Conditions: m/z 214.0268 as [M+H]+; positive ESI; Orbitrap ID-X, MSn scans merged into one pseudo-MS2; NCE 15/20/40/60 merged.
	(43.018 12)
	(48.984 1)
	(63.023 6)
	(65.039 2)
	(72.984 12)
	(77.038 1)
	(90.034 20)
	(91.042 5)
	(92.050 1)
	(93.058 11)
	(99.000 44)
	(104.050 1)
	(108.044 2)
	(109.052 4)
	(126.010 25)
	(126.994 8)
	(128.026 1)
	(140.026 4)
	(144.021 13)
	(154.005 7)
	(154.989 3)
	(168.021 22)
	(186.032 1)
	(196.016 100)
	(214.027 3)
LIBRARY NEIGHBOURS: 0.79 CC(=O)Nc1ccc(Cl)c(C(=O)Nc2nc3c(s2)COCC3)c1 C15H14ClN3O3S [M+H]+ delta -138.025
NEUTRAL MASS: 213.0193
CANDIDATE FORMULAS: C9H8ClNO3 (+1.2 ppm), C8H8NO4P (+2.0 ppm), C7H10ClF2NS (+2.2 ppm); 7 CHNOPSFCl formulas within 5 ppm
FORMULA: C9H8ClNO3
FRAGMENTS: 196.016 C9H7ClNO2+; 168.021 C8H7ClNO+; 144.021 C6H7ClNO+; 126.010 C6H5ClN+; 90.034 C6H4N+
GROUPS: carboxylic acid, amide, benzene ring, aryl chloride
SMILES: CC(=O)Nc1ccc(Cl)c(C(=O)O)c1
NAME: 5-acetamido-2-chlorobenzoic acid
